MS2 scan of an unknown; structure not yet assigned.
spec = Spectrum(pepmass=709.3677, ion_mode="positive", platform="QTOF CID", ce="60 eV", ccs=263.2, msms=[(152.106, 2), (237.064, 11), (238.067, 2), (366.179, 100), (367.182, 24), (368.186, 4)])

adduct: [2M+Na]+
formula: C19H25N3O3
smiles: Cc1ccc(-c2nc(CNC(=O)N3CCC(C)(CO)CC3)co2)cc1
